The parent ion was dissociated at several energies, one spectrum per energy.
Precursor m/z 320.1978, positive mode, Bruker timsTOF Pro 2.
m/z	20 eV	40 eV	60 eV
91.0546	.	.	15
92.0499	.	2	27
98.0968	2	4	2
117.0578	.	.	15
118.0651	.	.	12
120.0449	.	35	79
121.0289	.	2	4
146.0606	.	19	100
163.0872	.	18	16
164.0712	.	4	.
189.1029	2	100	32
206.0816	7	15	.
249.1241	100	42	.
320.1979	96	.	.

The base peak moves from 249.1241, C13H17N2O3+, at the lowest energy to 146.0606, C9H8NO+, at the highest.
Adduct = [M+H]+
Fragments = 249.1241 C13H17N2O3+; 206.0816 C11H12NO3+; 189.1029 C11H13N2O+; 163.0872 C9H11N2O+; 146.0606 C9H8NO+; 120.0449 C7H6NO+; 118.0651 C8H8N+; 117.0578 C8H7N+
Formula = C17H25N3O3
Smiles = C1CCCN1CCNC(=O)c1ccc(NC(=O)C(C)OC)cc1
